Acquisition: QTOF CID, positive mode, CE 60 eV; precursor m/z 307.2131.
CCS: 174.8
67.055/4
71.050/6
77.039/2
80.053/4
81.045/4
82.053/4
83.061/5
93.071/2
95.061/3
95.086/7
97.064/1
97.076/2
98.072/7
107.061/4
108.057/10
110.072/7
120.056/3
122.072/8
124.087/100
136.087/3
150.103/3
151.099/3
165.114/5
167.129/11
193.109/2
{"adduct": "[M+H]+", "candidate_formulas": "C16H26N4O2 (+0.8 ppm), C14H31N2O3P (-4.6 ppm), C9H23FN10O (+5.8 ppm), C14H25F3N4 (+8.8 ppm); 12 CHNOPSFCl formulas within 10 ppm", "formula": "C16H26N4O2", "smiles": "CCC1OCCCC1C(=O)N1CCN(c2cc(C)[nH]n2)CC1"}
